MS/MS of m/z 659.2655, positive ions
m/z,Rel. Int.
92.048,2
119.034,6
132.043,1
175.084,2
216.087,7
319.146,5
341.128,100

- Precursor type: [2M+Na]+
- Provide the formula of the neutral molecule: C17H19FN2O3
- Annotated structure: n1oc(C2CCCN2C(=O)COc2cc(C)ccc2F)cc1C
- Name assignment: 2-(2-fluoro-5-methylphenoxy)-1-[2-(3-methyl-1,2-oxazol-5-yl)pyrrolidin-1-yl]ethan-1-one
- Instrument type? Bruker timsTOF Pro 2
- CE: 60 eV
- Collision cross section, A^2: 238.2
